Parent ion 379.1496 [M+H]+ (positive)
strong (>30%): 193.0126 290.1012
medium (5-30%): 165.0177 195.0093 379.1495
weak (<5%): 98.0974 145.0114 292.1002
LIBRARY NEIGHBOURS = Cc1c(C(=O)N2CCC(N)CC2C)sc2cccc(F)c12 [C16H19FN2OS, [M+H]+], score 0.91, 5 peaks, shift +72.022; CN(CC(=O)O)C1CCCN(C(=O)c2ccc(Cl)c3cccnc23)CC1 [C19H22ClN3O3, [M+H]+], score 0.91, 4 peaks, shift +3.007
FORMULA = C19H23FN2O3S
PRECURSOR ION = C19H24FN2O3S+
SMILES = c12c(F)cccc1sc(C(=O)N1CCCC(N(C)CC(=O)O)CC1)c2C
INSTRUMENT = Bruker timsTOF Pro 2
COLLISION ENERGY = stepped 20/40/60 eV
CCS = 185.9
